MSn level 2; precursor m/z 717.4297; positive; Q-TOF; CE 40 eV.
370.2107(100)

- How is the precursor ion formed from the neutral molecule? [2M+Na]+
- Proposed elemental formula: C19H29N3O3
- Unsaturation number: 7
